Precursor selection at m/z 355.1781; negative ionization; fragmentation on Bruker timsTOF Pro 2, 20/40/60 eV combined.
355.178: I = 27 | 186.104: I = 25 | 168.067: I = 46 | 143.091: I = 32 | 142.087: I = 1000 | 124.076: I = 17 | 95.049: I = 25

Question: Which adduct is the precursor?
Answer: [M-H]-
Question: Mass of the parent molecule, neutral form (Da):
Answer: 356.1848
Question: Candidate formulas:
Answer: C11H26ClFN8O2 (+0.7 ppm), C19H24N4O3 (+1.5 ppm), C17H34Cl2O3 (-8.8 ppm), C19H29FO3S (+9.1 ppm); 52 CHNOPSFCl formulas within 10 ppm
Question: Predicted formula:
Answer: C19H24N4O3
Question: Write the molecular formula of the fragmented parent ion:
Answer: C19H23N4O3-
Question: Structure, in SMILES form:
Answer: Cc1cc(NC(=O)NC2CCC(C(=O)O)CC2)n(Cc2ccccc2)n1
Question: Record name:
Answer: 4-{[(1-benzyl-3-methyl-1H-pyrazol-5-yl)carbamoyl]amino}cyclohexane-1-carboxylic acid
